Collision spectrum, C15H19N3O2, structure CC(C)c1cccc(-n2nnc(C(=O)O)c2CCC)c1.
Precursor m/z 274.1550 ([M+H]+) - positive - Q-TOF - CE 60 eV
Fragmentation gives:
mz:77.0391 int:12 [C6H5+], mz:79.0546 int:4 [C6H7+], mz:91.0549 int:100 [C7H7+], mz:102.0468 int:15 [C8H6+], mz:103.0546 int:11 [C8H7+], mz:104.0625 int:8 [C8H8+], mz:115.0549 int:13, mz:117.0651 int:19, mz:119.0859 int:9 [C9H11+], mz:128.0521 int:10, mz:129.0583 int:36, mz:143.0737 int:9
CCS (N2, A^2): 167.0
